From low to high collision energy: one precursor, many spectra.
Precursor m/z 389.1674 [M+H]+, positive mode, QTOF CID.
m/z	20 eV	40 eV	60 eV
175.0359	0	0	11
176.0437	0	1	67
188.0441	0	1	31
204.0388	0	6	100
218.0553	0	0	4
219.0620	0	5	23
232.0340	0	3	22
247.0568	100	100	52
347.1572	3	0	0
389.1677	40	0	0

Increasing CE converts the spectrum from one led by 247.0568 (C14H9F2O2+) to one led by 204.0388 (C12H6F2O+).
1. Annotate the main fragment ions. 247.0568 C14H9F2O2+; 232.0340 C13H6F2O2+; 219.0620 C13H9F2O+; 204.0388 C12H6F2O+; 188.0441 C12H6F2+; 176.0437 C11H6F2+; 175.0359 C11H5F2+
2. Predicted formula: C21H22F2N2O3
3. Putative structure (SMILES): COc1ccc(-c2ccc(C(=O)N3CCC(NC(C)=O)CC3)c(F)c2)c(F)c1
4. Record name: N-(1-{2',3-difluoro-4'-methoxy-[1,1'-biphenyl]-4-carbonyl}piperidin-4-yl)acetamide
